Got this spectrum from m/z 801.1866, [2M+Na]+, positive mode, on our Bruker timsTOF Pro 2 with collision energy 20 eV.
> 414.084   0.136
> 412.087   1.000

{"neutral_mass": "389.0980", "formula": "C17H19N5O2S2"}
